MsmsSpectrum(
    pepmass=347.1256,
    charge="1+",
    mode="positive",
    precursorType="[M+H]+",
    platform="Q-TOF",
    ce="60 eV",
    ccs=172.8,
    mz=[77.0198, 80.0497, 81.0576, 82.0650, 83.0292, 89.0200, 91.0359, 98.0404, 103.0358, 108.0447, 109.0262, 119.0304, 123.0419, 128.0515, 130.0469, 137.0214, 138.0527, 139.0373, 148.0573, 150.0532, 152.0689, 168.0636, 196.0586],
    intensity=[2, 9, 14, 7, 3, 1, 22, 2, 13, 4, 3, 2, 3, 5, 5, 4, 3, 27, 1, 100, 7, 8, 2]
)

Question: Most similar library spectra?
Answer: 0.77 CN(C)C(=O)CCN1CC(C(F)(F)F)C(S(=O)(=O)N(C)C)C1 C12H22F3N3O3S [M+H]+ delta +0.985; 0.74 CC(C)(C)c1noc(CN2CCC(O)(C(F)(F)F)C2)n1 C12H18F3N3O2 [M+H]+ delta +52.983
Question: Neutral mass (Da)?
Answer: 346.1174
Question: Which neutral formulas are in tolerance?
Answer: C16H23ClO6 (0.0 ppm), C12H19ClF4N4O (-0.1 ppm), C12H21F3N2O4S (+2.6 ppm); 89 CHNOPSFCl formulas within 10 ppm
Question: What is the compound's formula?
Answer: C12H21F3N2O4S
Question: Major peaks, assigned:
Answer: 168.0636 C6H9F3NO+; 152.0689 C6H9F3N+; 150.0532 C6H7F3N+; 103.0358 C5H5F2+; 91.0359 C4H5F2+; 82.0650 C5H8N+; 81.0576 C5H7N+; 80.0497 C5H6N+
Question: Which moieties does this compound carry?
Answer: ester, tertiary amine, sulfonamide, pyrrolidine, trifluoromethyl
Question: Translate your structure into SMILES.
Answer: CC(C)OC(=O)CN1CC(C(F)(F)F)C(S(=O)(=O)N(C)C)C1
